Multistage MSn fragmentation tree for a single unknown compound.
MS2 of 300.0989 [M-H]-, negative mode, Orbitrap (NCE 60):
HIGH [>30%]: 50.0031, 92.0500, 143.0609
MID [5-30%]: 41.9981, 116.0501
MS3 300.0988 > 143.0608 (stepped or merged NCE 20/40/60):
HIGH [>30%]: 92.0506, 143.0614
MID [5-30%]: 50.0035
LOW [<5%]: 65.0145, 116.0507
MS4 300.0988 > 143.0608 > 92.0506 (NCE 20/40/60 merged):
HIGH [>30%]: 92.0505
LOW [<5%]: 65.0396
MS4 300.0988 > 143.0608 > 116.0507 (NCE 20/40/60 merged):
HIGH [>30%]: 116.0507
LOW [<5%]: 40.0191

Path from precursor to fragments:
C15H14N3O4- -(C6H7NO4)-> C9H7N2- -(C3HN)-> C6H6N-
C15H14N3O4- -(C6H7NO4)-> C9H7N2- -(CHN)-> C8H6N-
Question: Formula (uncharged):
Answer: C15H15N3O4
Question: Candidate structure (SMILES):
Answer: O=C(NC1(C(=O)O)CCOC1)c1ccn(-c2ccccc2)n1
